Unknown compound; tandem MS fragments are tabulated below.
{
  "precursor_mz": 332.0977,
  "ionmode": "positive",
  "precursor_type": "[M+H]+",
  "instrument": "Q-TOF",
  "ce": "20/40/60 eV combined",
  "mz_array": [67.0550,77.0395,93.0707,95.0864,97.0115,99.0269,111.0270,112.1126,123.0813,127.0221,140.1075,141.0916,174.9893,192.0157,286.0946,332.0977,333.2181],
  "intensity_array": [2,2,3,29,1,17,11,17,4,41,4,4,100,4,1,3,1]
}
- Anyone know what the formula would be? C14H21NO4S2
- Output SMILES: Cc1cc(S(=O)(=O)NCC2CCC(C(=O)O)CC2)sc1C
